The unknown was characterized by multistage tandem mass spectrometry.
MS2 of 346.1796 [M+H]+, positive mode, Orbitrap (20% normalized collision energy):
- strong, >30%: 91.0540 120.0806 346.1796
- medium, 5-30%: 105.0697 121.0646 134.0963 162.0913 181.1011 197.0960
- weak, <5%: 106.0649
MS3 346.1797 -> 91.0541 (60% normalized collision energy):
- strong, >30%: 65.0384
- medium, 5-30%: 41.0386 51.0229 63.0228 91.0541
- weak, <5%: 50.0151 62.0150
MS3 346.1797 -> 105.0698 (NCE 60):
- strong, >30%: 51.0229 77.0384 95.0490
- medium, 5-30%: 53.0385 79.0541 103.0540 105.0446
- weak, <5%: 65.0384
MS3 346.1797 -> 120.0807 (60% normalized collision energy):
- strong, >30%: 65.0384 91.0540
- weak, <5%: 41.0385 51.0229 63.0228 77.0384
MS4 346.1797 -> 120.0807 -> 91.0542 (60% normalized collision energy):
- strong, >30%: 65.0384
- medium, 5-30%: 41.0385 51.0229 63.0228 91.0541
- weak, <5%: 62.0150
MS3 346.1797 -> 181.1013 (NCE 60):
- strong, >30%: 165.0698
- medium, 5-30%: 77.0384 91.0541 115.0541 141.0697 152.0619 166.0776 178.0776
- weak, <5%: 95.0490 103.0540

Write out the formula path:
C23H24NO2+ -(C16H17NO2)-> C7H7+
C23H24NO2+ -(C15H15NO2)-> C8H9+
C23H24NO2+ -(C15H14O2)-> C8H10N+ -(CH3N)-> C7H7+
C23H24NO2+ -(C9H11NO2)-> C14H13+
Formula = C23H23NO2
Name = N,N-dibenzyl-2-phenoxypropanamide
Smiles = CC(Oc1ccccc1)C(=O)N(Cc1ccccc1)Cc1ccccc1
